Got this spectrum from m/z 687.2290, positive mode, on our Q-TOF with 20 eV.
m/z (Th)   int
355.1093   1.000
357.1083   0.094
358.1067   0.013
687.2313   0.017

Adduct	[2M+Na]+
Neutral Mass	332.1195
Formula	C17H20N2O3S
